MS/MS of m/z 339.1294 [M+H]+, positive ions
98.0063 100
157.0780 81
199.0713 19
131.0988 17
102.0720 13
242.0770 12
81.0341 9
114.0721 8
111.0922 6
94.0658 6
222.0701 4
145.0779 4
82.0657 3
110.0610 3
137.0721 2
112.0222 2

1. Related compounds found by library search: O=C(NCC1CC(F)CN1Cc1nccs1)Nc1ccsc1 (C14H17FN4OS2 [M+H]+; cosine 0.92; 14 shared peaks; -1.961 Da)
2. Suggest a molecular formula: C15H19FN4O2S
3. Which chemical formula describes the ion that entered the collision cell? C15H20FN4O2S+
4. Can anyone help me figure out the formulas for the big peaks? 199.0713 C9H12FN2S+; 157.0780 C7H10FN2O+; 98.0063 C4H4NS+
5. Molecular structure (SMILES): O=C(NCc1ccoc1)NCC1CC(F)CN1Cc1nccs1
6. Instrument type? Bruker timsTOF Pro 2
7. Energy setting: 40 eV
8. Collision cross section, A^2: 174.4
